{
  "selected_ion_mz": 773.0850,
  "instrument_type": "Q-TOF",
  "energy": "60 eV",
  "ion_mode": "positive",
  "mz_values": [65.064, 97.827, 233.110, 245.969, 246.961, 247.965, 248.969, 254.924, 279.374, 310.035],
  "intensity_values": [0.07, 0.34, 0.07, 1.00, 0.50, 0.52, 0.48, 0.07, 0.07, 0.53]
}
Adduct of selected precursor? [2M+H]+
What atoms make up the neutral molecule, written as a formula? C15H16Cl2N4O2S
